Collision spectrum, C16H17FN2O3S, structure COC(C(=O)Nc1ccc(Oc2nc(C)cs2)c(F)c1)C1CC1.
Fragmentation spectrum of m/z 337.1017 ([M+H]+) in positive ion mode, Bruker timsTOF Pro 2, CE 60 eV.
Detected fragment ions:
**Major [> 30 %]** 95.0301; 122.0412; 148.0566; 162.0714; 168.0288
**Moderate [5–30 %]** 70.0297; 109.0328; 115.0550; 121.0343; 124.0571; 135.0486; 149.0282; 150.0358; 150.0597; 151.0669; 161.0648
CCS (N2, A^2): 184.5
